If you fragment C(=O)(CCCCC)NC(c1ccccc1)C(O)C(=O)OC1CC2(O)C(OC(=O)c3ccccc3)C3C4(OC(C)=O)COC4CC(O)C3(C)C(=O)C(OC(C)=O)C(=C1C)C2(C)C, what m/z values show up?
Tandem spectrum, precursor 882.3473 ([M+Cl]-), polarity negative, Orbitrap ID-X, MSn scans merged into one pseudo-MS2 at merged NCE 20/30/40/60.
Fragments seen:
MEDIUM	72.9930	77.0397 [C6H5-]	114.0924 [C6H12NO-]	115.0765 [C6H11O2-]	134.0611	199.0399	204.1388 [C13H18NO-]	232.1339 [C14H18NO2-]	243.0293
TALL	121.0290 [C7H5O2-]	271.0244	278.1391 [C15H20NO4-]	299.0193	300.0228	314.0431	329.0661
